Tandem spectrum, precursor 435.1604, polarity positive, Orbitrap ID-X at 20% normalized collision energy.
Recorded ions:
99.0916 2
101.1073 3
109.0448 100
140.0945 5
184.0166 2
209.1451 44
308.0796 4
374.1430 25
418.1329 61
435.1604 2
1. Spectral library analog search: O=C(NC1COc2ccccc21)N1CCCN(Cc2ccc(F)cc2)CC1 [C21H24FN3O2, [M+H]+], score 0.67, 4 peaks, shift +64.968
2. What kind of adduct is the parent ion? [M+H]+
3. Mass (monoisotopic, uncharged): 434.1521
4. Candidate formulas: C11H25ClF2N10O2S (-1.8 ppm), C21H24ClFN4O3 (+2.4 ppm), C13H22N8O9 (+5.0 ppm); 107 CHNOPSFCl formulas within 5 ppm
5. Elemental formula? C21H24ClFN4O3
6. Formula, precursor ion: C21H25ClFN4O3+
7. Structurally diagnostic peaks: 109.0448 = fluorobenzyl
8. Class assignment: Benzenoids > Benzene and substituted derivatives > N-phenylureas
9. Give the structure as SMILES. CC1CN(Cc2ccc(F)cc2)CCN1C(=O)COc1ccc(Cl)cc1NC(N)=O
